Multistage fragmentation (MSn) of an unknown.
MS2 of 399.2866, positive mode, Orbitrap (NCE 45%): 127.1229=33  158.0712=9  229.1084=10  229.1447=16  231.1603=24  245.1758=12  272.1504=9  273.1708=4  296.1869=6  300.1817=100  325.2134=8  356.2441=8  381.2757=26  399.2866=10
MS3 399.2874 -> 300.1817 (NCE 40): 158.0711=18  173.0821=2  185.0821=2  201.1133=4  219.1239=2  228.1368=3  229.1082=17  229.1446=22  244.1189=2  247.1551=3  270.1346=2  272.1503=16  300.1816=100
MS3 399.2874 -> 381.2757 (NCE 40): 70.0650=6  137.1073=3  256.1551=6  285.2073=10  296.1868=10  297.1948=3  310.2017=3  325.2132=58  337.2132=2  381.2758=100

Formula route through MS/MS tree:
C22H35N6O+ -(C6H13N)-> C16H22N5O+
C22H35N6O+ -(H2O)-> C22H33N6+
1. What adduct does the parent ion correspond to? [M+H]+
2. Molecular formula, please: C22H34N6O
3. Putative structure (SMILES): CCN(CC)c1nc(C(=O)N2CCN(CC(C)C)CC2)nc2nc(C)cc(C)c12
4. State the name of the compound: N,N-DIETHYL-5,7-DIMETHYL-2-[4-(2-METHYLPROPYL)PIPERAZINE-1-CARBONYL]PYRIDO[2,3-D]PYRIMIDIN-4-AMINE
